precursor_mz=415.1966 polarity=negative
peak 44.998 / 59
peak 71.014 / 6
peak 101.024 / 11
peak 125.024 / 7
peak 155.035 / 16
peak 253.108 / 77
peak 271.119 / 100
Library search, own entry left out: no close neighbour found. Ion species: [M+HCOO]-. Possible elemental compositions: C13H31FN6OS2 (-0.2 ppm), C18H25F3N4O (+0.9 ppm), C19H30O7 (-2.0 ppm), C15H27ClN8O (-3.3 ppm), C15H32ClFN4OS (+3.9 ppm); 29 CHNOPSFCl formulas within 5 ppm. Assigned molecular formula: C19H30O7. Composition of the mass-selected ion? C20H31O9-. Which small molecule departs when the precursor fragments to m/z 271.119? C7H12O3. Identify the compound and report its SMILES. C1CCCCC12OCC(C1OC(O)C(O)C3OC4(CCCCC4)OC13)O2. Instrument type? Orbitrap ID-X. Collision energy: NCE 15.
